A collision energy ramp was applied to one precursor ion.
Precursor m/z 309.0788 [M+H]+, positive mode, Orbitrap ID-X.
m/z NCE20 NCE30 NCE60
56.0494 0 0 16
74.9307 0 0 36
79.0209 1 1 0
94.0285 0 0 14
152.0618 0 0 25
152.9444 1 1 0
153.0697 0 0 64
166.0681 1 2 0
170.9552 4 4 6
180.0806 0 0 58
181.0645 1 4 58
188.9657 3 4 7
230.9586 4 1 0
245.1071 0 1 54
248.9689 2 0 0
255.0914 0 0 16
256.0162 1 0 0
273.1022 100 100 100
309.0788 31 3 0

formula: C18H13ClN2O
smiles: O=C(Nc1cccnc1Cl)c1ccc(-c2ccccc2)cc1
